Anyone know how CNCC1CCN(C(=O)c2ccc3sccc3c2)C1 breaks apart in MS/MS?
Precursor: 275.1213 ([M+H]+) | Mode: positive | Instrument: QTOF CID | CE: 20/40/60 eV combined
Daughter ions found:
275.1224 34 C15H19N2OS+
161.0069 100 C9H5OS+
133.0117 62 C8H5S+
89.0393 13
Collision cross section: 165.0
